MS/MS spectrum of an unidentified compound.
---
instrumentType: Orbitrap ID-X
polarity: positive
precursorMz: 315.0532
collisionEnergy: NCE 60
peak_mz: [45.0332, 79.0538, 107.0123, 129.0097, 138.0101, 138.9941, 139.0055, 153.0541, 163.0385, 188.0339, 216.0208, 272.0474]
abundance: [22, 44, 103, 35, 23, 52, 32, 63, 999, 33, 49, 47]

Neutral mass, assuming [M+H]+: 315.0532 - 1.0073 = 314.0459 Da.
Mass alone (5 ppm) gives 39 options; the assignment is C16H11ClN2O3, error +0.3 ppm, RDBE 12.
So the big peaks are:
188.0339 C10H6NO3+, loss of C6H6ClN
107.0123 C6H3O2+, loss of C10H9ClN2O
79.0538 C6H7+, loss of C10H5ClN2O3
So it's c1c(Cl)cccc1-c1nnc(-c2ccc3c(c2)OCCO3)o1, which fits C16H11ClN2O3.
